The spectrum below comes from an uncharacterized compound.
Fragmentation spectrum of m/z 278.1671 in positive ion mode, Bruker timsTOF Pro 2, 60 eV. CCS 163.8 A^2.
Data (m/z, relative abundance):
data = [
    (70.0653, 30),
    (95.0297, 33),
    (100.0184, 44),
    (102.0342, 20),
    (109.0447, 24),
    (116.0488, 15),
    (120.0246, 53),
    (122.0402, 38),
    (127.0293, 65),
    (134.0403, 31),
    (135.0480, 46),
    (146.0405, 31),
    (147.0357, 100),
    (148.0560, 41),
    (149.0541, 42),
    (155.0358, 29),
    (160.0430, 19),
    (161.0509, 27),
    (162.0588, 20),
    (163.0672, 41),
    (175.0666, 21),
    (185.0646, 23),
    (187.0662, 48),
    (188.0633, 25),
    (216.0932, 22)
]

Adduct [M+H]+ -> M = 278.1671 - 1.0073 = 277.1598 Da
Mass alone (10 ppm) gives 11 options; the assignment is C15H20FN3O, error +2.8 ppm, RDBE 7.
Proposed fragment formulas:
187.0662 C11H8FN2+, loss of C4H13NO
147.0357 C8H4FN2+, loss of C7H17NO
135.0480 C8H6FN+, loss of C7H15N2O
127.0293 C8H3N2+, loss of C7H18FNO
120.0246 C7H3FN+, loss of C8H18N2O
Here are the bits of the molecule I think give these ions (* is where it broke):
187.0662 *CN(CC(*)C)c1cccc(F)c1C#N
120.0246 *c1cccc(F)c1C#N
Answer: C15H20FN3O, COCCN1CCN(c2cccc(F)c2C#N)CC1C
